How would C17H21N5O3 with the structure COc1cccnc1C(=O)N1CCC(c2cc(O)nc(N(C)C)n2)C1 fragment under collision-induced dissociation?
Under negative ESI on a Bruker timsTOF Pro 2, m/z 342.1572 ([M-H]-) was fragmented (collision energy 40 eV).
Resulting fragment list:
'93.0220','6'; '94.0302','31' <C5H4NO->; '119.0244','15' <C6H3N2O->; '137.0356','71' <C6H5N2O2->; '162.0669','18' <C8H8N3O->; '164.0839','2' <C8H10N3O->; '178.0985','25' <C9H12N3O->; '190.0981','20' <C10H12N3O->; '191.0942','7' <C9H11N4O->; '205.1102','100' <C10H13N4O->; '221.1413','10' <C11H17N4O->; '342.1586','21' <C17H20N5O3->
Ion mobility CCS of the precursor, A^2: 183.3
